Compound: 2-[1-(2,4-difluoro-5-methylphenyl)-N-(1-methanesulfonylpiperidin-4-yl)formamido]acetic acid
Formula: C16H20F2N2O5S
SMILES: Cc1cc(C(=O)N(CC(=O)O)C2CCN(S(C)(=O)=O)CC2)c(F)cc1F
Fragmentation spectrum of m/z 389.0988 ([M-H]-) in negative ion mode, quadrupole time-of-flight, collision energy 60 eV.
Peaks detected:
strong (>30%): 107.0299 [C7H4F-] 127.0368 [C7H5F2-]
medium (5-30%): 78.9851 [CH3O2S-] 93.9962 [CH4NO2S-] 109.0455 [C7H6F-] 134.0410 137.0408 [C8H6FO-] 163.0437 164.0515 [C9H7FNO-]
weak (<5%): 78.9727 [HNO2S-] 87.0237 [C7H3-] 181.0341 182.0416 216.0841 [C10H12F2NO2-]
CCS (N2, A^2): 185.7
